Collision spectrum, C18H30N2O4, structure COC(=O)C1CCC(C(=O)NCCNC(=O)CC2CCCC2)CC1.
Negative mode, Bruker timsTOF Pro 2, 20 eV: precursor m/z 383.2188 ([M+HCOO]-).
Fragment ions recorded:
>30% | 305.1868 [C17H25N2O3-]; 337.2126 [C18H29N2O4-]
5-30% | 152.0716 [C8H10NO2-]; 383.2176
Collision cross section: 200.8
